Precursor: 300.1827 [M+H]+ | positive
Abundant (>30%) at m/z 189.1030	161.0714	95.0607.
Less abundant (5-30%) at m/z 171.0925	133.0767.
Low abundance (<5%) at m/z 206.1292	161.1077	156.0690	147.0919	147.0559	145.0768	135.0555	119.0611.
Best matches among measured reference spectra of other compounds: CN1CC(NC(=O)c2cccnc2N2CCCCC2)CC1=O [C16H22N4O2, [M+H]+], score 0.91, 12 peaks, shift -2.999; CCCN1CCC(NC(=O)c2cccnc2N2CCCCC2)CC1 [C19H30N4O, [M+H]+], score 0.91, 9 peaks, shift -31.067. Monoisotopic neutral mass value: 299.1746. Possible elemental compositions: C16H21N5O (+2.7 ppm), C14H26N3O2P (-2.8 ppm), C10H23F2N5O3 (-4.9 ppm), C11H21F4N5 (+7.1 ppm), C13H25N5OS (-8.5 ppm); 15 CHNOPSFCl formulas within 10 ppm. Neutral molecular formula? C16H21N5O. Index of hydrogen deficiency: 9. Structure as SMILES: CC(NC(=O)c1cccnc1N1CCCCC1)c1cn[nH]c1. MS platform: Bruker timsTOF Pro 2. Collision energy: 40 eV. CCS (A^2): 172.0.
